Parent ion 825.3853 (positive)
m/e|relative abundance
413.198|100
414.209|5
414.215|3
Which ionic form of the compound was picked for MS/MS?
[2M+H]+
What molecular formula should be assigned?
C25H24N4O2
Instrument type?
Bruker timsTOF Pro 2
CE:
20 eV
CCS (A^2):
275.8
